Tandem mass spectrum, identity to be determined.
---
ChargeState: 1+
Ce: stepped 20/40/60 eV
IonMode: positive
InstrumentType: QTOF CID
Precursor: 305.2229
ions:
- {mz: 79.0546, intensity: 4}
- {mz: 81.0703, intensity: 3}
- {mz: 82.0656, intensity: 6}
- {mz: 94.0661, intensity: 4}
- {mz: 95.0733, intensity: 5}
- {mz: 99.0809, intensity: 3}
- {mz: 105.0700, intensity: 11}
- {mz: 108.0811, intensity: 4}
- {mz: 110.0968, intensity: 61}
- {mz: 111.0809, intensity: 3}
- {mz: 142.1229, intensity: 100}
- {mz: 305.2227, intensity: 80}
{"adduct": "[M+H]+", "formula": "C18H28N2O2", "smiles": "O=C(CN1CCCC(OC)CC1)N(C)Cc1ccccc1C", "name": "2-(4-methoxyazepan-1-yl)-N-methyl-N-[(2-methylphenyl)methyl]acetamide"}
